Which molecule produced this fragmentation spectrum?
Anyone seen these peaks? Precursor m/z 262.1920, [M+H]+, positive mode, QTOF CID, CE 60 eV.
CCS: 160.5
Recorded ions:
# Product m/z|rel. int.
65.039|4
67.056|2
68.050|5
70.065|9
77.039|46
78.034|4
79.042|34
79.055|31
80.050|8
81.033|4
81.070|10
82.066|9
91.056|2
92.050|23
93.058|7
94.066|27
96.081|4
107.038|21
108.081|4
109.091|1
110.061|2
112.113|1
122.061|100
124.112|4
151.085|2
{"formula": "C15H23N3O", "name": "({1-azabicyclo[2.2.2]octan-3-yl}methyl)[(6-methoxypyridin-2-yl)methyl]amine", "smiles": "COc1cccc(CNCC2CN3CCC2CC3)n1"}
